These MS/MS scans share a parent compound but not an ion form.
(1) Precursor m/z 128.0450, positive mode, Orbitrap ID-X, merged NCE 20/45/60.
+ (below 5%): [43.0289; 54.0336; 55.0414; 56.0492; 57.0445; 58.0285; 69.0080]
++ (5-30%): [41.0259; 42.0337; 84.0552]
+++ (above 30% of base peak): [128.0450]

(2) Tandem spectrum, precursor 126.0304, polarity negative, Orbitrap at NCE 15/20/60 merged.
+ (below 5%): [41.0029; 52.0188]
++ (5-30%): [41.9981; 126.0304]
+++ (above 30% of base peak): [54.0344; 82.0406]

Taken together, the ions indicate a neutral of 127.0377 from 128.0450 as [M+H]+, 127.0377 from 126.0304 as [M-H]-.
Composition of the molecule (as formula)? C4H5N3O2
Dominant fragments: from the [M-H]- precursor, 82.0406 C3H4N3-
Annotation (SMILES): Cn1nncc1C(=O)O
